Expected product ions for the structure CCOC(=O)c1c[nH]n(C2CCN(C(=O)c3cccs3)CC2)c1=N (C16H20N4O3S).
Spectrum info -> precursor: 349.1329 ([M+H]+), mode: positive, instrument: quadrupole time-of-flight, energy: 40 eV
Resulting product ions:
110.0349 (5, C4H4N3O+), 110.9901 (100, C5H3OS+), 140.0170 (3, C6H6NOS+), 194.0636 (8, C10H12NOS+)
